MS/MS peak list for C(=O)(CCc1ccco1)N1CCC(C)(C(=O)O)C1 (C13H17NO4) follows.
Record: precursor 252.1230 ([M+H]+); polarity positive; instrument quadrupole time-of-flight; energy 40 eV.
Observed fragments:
intense (30-100%):
81.0345 [C5H5O+] / 84.0820 [C5H10N+] / 112.0765 [C6H10NO+]
moderate (5-30%):
95.0499 [C6H7O+] / 130.0868 [C6H12NO2+]
faint (0-5%):
82.0661 [C5H8N+]
Collision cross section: 154.2
